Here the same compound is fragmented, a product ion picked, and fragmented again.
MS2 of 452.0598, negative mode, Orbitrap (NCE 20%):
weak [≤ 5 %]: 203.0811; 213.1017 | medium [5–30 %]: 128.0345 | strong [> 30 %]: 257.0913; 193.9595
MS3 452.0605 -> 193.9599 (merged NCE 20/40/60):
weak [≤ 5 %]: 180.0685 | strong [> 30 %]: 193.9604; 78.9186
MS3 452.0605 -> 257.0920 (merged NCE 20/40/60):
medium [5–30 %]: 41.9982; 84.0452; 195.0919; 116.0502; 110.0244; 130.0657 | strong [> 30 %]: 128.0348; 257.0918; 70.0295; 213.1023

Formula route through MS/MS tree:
C22H19BrN3O3- -(C14H14N2O3)-> C8H5BrN-
C22H19BrN3O3- -(C8H6BrN)-> C14H13N2O3-
- Precursor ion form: [M-H]-
- What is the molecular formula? C22H20BrN3O3
- Give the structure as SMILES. O=C(CCn1ccc2c(Br)cccc21)NC(Cc1c[nH]c2ccccc12)C(=O)O
